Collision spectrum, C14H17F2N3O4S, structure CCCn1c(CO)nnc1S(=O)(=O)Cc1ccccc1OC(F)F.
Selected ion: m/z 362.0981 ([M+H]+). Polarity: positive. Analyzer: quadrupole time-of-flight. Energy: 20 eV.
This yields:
ions <- data.frame(x = c(100.077, 109.045, 157.046, 170.072, 218.073, 230.129, 234.034, 236.084, 256.090, 278.130, 280.125, 298.137, 300.045, 342.093, 362.099),
  rel = c(2, 5, 71, 5, 38, 7, 4, 9, 6, 24, 6, 100, 14, 5, 76),
  assignment = c(NA, NA, "C8H7F2O+", NA, NA, NA, NA, NA, NA, NA, NA, NA, "C11H11FN3O4S+", "C14H17FN3O4S+", "C14H18F2N3O4S+"))
